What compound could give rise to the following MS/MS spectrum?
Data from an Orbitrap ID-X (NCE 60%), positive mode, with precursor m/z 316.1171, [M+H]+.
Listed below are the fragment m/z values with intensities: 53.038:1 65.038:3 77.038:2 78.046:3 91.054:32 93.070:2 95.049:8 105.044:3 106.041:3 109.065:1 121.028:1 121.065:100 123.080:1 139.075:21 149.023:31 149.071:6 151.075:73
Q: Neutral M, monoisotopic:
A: 315.1107
Q: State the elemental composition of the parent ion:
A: C17H18NO5+
Q: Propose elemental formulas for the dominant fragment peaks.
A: 151.075 C9H11O2+, 149.023 C8H5O3+, 139.075 C8H11O2+, 121.065 C8H9O+, 91.054 C7H7+
Q: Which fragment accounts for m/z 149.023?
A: C8H5O3+
Q: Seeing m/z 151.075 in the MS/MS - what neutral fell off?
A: C8H7NO3
Q: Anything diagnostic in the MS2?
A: 121.065 = methoxybenzyl; 91.054 = benzyl/tropylium; 77.038 = phenyl
Q: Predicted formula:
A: C17H17NO5
Q: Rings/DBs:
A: 10
Q: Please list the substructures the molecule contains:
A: amide, methoxy, benzene ring
Q: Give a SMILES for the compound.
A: c1cc(C(=O)NCc2ccc(OC)cc2OC)cc2c1OCO2
